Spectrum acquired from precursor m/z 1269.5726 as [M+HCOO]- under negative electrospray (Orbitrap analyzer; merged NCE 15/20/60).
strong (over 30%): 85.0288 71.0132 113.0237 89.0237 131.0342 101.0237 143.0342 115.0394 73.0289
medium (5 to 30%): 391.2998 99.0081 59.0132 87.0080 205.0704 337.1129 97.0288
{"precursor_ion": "C58H93O30-", "fragments": "113.0237 C5H5O3-; 85.0288 C4H5O2-; 71.0132 C3H3O2-", "diagnostic_ions": "113.0237 = hexuronic-acid or hexose ring fragment; 59.0132 = acetate or sugar cross-ring ion", "formula": "C57H92O28", "rdbe": "12", "np_class": "Terpenoids > Triterpenoids", "groups": "ester; alcohol; glycoside", "name": "Platycodin D", "smiles": "CC1OC(OC2C(OC(=O)C34CCC(C)(C)CC3C3=CCC5C6(C)CC(O)C(OC7OC(CO)C(O)C(O)C7O)C(CO)(CO)C6CCC5(C)C3(C)CC4O)OCC(O)C2O)C(O)C(O)C1OC1OCC(O)C(OC2OCC(O)(CO)C2O)C1O"}
